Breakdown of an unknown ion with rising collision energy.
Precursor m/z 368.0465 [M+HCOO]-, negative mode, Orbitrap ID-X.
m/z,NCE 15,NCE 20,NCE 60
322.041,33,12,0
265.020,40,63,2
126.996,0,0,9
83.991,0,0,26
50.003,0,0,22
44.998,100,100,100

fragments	322.041 C14H13ClN3O2S-, 265.020 C12H10ClN2OS-, 83.991 C3H2NS-, 50.003 C3N-
formula	C14H14ClN3O2S
smiles	CNC(=O)c1nc(C(=O)NCCc2ccc(Cl)cc2)cs1
name	N4-[2-(4-CHLOROPHENYL)ETHYL]-N2-METHYL-1,3-THIAZOLE-2,4-DICARBOXAMIDE
